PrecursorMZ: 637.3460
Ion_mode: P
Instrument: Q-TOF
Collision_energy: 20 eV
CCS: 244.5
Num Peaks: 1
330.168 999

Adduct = [2M+Na]+
Formula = C17H25NO4
Precursor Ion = C34H50N2NaO8+
Fragments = 330.168 C17H25NNaO4+
